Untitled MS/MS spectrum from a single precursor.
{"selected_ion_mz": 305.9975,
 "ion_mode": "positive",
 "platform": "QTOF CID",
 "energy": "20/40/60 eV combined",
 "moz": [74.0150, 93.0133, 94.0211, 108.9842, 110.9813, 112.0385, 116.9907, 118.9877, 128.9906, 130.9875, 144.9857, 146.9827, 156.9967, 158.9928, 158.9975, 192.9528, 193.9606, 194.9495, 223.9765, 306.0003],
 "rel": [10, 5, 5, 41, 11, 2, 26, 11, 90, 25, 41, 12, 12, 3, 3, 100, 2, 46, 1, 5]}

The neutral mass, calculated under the [M+H]+ assumption, is 305.9975 - 1.0073 = 304.9902 Da.
Taking C9H8ClF4NO2S from the 58 candidates at 10 ppm (+0.6 ppm error, RDBE 4).
Here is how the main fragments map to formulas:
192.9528 C6H3ClFO2S+, loss of C3H6F3N
128.9906 C6H3ClF+, loss of C3H6F3NO2S
108.9842 C6H2Cl+, loss of C3H7F4NO2S
94.0211 C6H3F+, loss of C3H6ClF3NO2S
74.0150 C6H2+, loss of C3H7ClF4NO2S
With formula C9H8ClF4NO2S, the structure that explains the spectrum is O=S(=O)(NCCC(F)(F)F)c1c(F)cccc1Cl.
